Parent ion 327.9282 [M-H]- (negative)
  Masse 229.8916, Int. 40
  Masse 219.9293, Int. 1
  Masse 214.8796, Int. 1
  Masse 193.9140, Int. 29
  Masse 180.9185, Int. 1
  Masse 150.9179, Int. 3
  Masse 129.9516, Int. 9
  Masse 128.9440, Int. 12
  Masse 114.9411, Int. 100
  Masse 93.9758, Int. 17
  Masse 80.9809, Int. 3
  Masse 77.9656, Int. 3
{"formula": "C9H9Cl2NO4S2", "groups": "carboxylic acid, sulfonamide, thiophene, aryl chloride", "smiles": "c1(Cl)sc(Cl)cc1S(=O)(=O)NC1CC(C(=O)O)C1", "instrument": "Bruker timsTOF Pro 2", "collision_energy": "40 eV", "ccs": "161.7"}
